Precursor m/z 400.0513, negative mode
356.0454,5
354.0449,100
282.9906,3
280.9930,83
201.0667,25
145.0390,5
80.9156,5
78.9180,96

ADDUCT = [M+HCOO]-
NEUTRAL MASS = 355.0532
FORMULA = C14H18BrN3O3
FRAGMENTS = 354.0449 C14H17BrN3O3-, 280.9930 C11H10BrN2O2-, 78.9180 Br-
SMILES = CNC(=O)CC1(O)CCCN(C(=O)c2ccncc2Br)C1
NAME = 2-[1-(3-bromopyridine-4-carbonyl)-3-hydroxypiperidin-3-yl]-N-methylacetamide
INSTRUMENT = Bruker timsTOF Pro 2
COLLISION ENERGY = stepped 20/40/60 eV
CCS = 188.8
